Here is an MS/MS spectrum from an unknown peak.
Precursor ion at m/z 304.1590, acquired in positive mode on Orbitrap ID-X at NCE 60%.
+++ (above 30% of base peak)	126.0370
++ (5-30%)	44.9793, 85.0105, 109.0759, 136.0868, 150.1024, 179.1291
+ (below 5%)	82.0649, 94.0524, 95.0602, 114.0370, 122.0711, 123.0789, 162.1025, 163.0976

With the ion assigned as [M+H]+, the free molecule has mass 304.1590 - 1.0073 = 303.1517.
Got 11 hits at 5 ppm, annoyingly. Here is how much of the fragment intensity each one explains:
C15H21N5S -0.1 ppm, 100%
C12H22FN5OS -3.9 ppm, 100%
C14H25NO4S +4.3 ppm, 73%
Tie-break: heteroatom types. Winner C15H21N5S (-0.1 ppm, RDBE 8); runner-up C12H22FN5OS needs more element kinds.
Subformula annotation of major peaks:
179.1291 C9H15N4+, loss of C6H7NS
150.1024 C8H12N3+, loss of C7H10N2S
136.0868 C7H10N3+, loss of C8H12N2S
126.0370 C6H8NS+, loss of C9H14N4
114.0370 C5H8NS+, loss of C10H14N4
Observed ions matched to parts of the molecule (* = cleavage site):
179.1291 *N1CCN(c2ncncc2C)CC1
126.0370 *Cc1sc(C)nc1C
114.0370 *c1sc(C)nc1C
Best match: Cc1nc(C)c(CN2CCN(c3ncncc3C)CC2)s1 [C15H21N5S]
